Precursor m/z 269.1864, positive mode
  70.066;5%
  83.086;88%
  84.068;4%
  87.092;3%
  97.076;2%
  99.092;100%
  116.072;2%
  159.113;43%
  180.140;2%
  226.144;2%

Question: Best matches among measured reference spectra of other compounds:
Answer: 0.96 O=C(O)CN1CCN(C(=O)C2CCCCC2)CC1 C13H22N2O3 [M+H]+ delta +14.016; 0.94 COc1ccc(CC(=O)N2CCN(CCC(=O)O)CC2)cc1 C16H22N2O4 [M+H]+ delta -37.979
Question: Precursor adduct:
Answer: [M+H]+
Question: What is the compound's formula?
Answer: C14H24N2O3
Question: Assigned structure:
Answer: O=C(O)CCN1CCN(C(=O)C2CCCCC2)CC1
Question: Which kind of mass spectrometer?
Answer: Bruker timsTOF Pro 2
Question: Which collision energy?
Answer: 40 eV
Question: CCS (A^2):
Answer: 170.2
